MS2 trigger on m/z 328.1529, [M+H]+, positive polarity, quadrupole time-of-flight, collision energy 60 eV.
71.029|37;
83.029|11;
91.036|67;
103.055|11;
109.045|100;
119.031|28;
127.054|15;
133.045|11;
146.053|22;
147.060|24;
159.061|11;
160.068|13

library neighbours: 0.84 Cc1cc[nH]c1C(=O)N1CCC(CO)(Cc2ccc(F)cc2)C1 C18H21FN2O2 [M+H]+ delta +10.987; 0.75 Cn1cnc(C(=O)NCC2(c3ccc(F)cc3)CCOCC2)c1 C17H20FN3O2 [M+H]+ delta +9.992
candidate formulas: C10H20F3N7S (+1.0 ppm), C17H20F3NO2 (+3.1 ppm), C7H18F5N7O2 (+4.3 ppm), C11H23ClFN5O3 (-5.3 ppm); 40 CHNOPSFCl formulas within 10 ppm
formula: C17H20F3NO2
precursor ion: C17H21F3NO2+
fragments: 160.068 C11H9F+, 147.060 C10H8F+, 146.053 C10H7F+, 127.054 C10H7+, 119.031 C5H5F2O+, 109.045 C7H6F+, 91.036 C4H5F2+, 71.029 C4H4F+
smiles: O=C(NCC1(c2cccc(F)c2)CCOCC1)C1CC1C(F)F
